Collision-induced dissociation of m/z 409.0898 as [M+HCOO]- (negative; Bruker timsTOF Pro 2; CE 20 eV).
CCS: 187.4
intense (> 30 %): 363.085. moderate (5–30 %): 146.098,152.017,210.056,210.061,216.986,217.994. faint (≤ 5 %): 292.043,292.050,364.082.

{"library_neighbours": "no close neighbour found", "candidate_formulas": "C17H20N2O3S2 (+0.2 ppm), C9H22ClFN6O2S2 (-0.6 ppm), C9H17Cl2F3N8 (+2.9 ppm), C16H15F2N4O2P (+4.2 ppm), C10H9F5N10 (-4.4 ppm); 135 CHNOPSFCl formulas within 10 ppm", "formula": "C17H20N2O3S2", "fragments": "363.085 C17H19N2O3S2-; 217.994 C7H8NO3S2-; 210.061 C10H12NO2S-; 152.017 C7H6NOS-; 146.098 C10H12N-", "smiles": "CCc1cccc2c1N(S(=O)(=O)c1ccc(CNC(C)=O)s1)CC2"}
